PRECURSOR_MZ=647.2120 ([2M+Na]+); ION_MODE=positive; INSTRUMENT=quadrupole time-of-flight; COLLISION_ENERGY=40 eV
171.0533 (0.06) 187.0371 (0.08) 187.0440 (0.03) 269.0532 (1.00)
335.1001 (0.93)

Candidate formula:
C17H16N2O4
Fragment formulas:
335.1001 C17H16N2NaO4+; 269.0532 C12H10N2NaO4+; 187.0371 C9H8NaO3+
Tentative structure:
Cc1nc2cc(NC(=O)C3C4C=CC(C4)C3C(=O)O)ccc2o1
